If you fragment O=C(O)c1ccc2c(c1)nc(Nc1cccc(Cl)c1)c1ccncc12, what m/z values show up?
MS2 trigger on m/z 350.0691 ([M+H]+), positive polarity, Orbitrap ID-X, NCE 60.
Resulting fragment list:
(170.0602, 24)
(179.0605, 74)
(195.0552, 22)
(197.0707, 22)
(223.0503, 67)
(241.0607, 100)
(314.0923, 55)
(350.0686, 32)
